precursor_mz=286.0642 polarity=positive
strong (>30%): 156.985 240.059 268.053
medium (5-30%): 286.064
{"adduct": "[M+H]+", "neutral_mass": "285.0568", "formula": "C13H13ClFNO3", "fragments": "268.053 C13H12ClFNO2+; 240.059 C12H12ClFNO+; 156.985 C7H3ClFO+", "groups": "carboxylic acid, amide, benzene ring, piperidine, aryl fluoride, aryl chloride", "smiles": "O=C(O)C1CCCN(C(=O)c2cc(Cl)ccc2F)C1", "instrument": "Orbitrap ID-X", "collision_energy": "NCE 20"}
